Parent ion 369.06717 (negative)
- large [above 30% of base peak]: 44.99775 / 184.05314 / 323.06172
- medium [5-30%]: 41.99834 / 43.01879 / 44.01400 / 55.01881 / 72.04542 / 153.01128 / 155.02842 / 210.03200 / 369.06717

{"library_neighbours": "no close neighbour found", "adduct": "[M+HCOO]-", "candidate_formulas": "C11H15F2N2O5P (+0.9 ppm), C8H20Cl2FN4O2P (+1.5 ppm), C15H17ClN2O2S (-3.0 ppm); 45 CHNOPSFCl formulas within 5 ppm", "formula": "C15H17ClN2O2S", "precursor_ion": "C16H18ClN2O4S-", "smiles": "N(Cc1cccs1)C(=O)NCCC(O)c1cccc(Cl)c1", "instrument": "Orbitrap ID-X, MSn scans merged into one pseudo-MS2", "collision_energy": "NCE 15/20/40/60 merged"}
